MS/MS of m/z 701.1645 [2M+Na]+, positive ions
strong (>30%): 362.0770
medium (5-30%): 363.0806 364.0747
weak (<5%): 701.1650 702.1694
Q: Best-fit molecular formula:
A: C16H18ClNO5
Q: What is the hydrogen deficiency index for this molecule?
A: 8
Q: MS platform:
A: Bruker timsTOF Pro 2
Q: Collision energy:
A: 20 eV
Q: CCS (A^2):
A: 253.7
